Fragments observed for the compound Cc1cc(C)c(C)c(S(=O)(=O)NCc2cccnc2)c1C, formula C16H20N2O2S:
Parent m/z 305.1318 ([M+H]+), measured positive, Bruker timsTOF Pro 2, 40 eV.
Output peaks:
strong (>30%): 107.0613 [C6H7N2+] 79.0420 [C5H5N+] 108.0690 [C6H8N2+]
medium (5-30%): 133.1021 [C10H13+] 119.0864 [C9H11+] 93.0582 [C6H7N+] 134.1097 [C10H14+]
weak (<5%): 305.1328 [C16H21N2O2S+] 92.0504 [C6H6N+] 149.1209 134.0973 105.0708
CCS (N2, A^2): 175.4
